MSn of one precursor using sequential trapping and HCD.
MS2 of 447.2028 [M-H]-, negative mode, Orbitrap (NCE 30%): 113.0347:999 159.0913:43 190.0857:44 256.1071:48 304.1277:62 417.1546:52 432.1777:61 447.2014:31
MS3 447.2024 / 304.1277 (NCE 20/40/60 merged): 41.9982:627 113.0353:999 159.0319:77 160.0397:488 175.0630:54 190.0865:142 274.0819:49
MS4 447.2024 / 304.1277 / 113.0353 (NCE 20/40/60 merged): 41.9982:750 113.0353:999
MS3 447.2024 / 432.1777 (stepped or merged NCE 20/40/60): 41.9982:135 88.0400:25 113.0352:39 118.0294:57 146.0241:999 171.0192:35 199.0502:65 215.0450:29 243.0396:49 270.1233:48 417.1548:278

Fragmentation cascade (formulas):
C25H27N4O4-, minus CH3 gives C24H24N4O4-
Best-fit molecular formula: C25H28N4O4. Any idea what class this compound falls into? Carboxylic acids and derivatives. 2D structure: COc1ccc(OC)c2c1cc(C(=O)NC(C)C(=O)NCCc1c[nH]c3ccccc13)n2C.
